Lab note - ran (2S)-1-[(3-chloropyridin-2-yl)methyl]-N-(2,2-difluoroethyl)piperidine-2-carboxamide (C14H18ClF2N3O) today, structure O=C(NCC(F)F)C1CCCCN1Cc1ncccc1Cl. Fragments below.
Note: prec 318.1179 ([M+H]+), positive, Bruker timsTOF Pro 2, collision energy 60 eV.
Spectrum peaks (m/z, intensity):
82.0660; 32 <C5H8N+> / 83.0738; 30 <C5H9N+> / 84.0812; 14 <C5H10N+> / 90.0346; 31 <C3H5FNO+> / 96.0819; 34 <C6H10N+> / 99.0004; 14 / 126.0114; 100 / 164.0272; 11 / 173.1082; 7 <C8H14FN2O+> / 180.0582; 8 / 181.0540; 10 / 209.0846; 21
